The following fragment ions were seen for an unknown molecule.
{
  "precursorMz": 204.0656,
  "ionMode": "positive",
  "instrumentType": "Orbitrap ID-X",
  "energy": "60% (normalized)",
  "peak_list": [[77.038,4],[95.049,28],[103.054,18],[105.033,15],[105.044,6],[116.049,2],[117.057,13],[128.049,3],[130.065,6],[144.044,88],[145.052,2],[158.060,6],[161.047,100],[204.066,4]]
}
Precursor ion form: [M+H]+
Neutral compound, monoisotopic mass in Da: 203.0582
Which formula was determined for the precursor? C11H10NO3+
Give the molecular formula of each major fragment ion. 144.044 C9H6NO+; 130.065 C9H8N+; 117.057 C8H7N+
State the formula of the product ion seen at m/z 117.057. C8H7N+
Losses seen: C2H4O2 (acetic acid) to 144.044
Marker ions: 77.038 = phenyl
Formula: C11H9NO3
Total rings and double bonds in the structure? 8
Annotated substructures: carboxylic acid; benzene ring
Q: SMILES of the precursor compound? O=C(O)Cc1cc(-c2ccccc2)on1
